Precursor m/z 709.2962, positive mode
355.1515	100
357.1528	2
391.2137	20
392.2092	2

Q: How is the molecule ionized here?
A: [2M+H]+
Q: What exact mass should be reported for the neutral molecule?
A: 354.1440
Q: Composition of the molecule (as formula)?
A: C17H18N6O3
Q: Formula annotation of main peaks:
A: 355.1515 C17H19N6O3+
Q: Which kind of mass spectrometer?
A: Bruker timsTOF Pro 2
Q: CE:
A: 20 eV
Q: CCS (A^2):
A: 261.6
